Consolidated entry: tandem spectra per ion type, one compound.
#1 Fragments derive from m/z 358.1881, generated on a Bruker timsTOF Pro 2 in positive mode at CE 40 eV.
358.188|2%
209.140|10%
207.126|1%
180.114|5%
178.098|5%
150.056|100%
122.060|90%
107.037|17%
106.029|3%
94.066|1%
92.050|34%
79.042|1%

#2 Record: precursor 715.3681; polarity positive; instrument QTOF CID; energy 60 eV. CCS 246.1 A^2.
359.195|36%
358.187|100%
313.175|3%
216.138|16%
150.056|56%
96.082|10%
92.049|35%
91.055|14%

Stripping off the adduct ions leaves 357.1808 from 358.1881 as [M+H]+; 357.1804 from 715.3681 as [2M+H]+.
{"formula": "C18H23N5O3", "fragments": "from the [M+H]+ precursor, 209.140 C10H17N4O+, 180.114 C9H14N3O+, 150.056 C8H8NO2+, 122.060 C7H8NO+, 92.050 C6H6N+", "smiles": "COc1cncc(C(=O)N2CCC(c3cc(O)nc(N(C)C)n3)C2)c1C", "name": "2-(dimethylamino)-6-[1-(5-methoxy-4-methylpyridine-3-carbonyl)pyrrolidin-3-yl]pyrimidin-4-ol"}
